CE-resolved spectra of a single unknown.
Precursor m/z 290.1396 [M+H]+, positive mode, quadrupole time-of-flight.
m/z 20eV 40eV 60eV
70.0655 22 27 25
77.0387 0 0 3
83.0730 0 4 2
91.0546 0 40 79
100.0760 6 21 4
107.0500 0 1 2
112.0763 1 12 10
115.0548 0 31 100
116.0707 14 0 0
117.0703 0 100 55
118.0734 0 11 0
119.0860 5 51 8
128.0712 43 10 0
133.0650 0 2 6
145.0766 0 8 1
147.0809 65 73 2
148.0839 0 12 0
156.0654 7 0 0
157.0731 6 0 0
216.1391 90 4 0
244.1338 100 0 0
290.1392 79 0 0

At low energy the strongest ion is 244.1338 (C15H18NO2+), but at high energy 115.0548 (C9H7+) outgrows it.
fragments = 244.1338 C15H18NO2+; 216.1391 C14H18NO+; 147.0809 C10H11O+; 128.0712 C6H10NO2+; 119.0860 C9H11+; 117.0703 C9H9+; 116.0707 C5H10NO2+; 115.0548 C9H7+
formula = C16H19NO4
smiles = C(=O)(O)C1CCCN1C(=O)COc1ccc2c(c1)CCC2
